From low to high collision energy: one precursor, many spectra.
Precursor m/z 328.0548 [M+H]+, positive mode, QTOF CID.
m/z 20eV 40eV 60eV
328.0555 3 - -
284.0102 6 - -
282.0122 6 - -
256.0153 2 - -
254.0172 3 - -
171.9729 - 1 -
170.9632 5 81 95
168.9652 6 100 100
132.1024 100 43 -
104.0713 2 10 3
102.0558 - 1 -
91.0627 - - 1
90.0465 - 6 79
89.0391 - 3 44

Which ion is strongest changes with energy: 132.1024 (C6H14NO2+) at the low end, 168.9652 (C7H6Br+) at the high end.
fragments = 168.9652 C7H6Br+, 132.1024 C6H14NO2+, 90.0465 C7H6+, 89.0391 C7H5+
formula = C14H18BrNO3
smiles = CCOC(=O)CN(CC)C(=O)Cc1ccc(Br)cc1
